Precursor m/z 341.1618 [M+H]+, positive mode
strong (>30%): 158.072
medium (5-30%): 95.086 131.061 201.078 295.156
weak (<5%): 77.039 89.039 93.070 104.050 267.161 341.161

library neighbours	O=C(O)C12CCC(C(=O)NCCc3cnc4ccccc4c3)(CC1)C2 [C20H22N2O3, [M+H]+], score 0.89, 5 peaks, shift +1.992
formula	C18H20N4O3
fragments	295.156 C17H19N4O+, 201.078 C10H9N4O+, 158.072 C9H8N3+, 104.050 C7H6N+, 95.086 C7H11+, 93.070 C7H9+
smiles	O=C(O)C12CCC(C(=O)NCc3cccc(-n4cncn4)c3)(CC1)C2
name	4-({[3-(1H-1,2,4-triazol-1-yl)phenyl]methyl}carbamoyl)bicyclo[2.2.1]heptane-1-carboxylic acid
instrument	Bruker timsTOF Pro 2
collision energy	40 eV
ccs	185.8
